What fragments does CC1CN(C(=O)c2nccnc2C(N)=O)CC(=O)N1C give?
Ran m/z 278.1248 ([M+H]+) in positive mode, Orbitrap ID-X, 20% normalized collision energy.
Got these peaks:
abundant, above 30% of base peak: 261.0983 | less abundant, 5-30%: 129.1023, 233.1036 | low abundance, below 5%: 135.0442, 150.0299
